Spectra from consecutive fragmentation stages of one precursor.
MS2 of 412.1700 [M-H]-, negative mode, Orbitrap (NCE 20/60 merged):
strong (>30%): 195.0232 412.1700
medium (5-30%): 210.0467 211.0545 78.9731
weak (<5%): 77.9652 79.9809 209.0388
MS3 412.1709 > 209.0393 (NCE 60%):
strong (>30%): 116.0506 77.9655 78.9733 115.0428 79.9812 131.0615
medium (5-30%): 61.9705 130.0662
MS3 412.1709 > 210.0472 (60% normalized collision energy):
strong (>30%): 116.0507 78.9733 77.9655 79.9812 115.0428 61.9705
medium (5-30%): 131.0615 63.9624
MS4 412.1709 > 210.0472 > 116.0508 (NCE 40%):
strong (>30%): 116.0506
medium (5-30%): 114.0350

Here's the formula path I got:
C22H26N3O3S- -(C13H17NO)-> C9H9N2O2S-
1. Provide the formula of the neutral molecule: C22H27N3O3S
2. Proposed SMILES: Cc1cc(C)c2c(c1)N(CC(=O)N1c3ccc(S(N)(=O)=O)cc3CC1C)CCC2
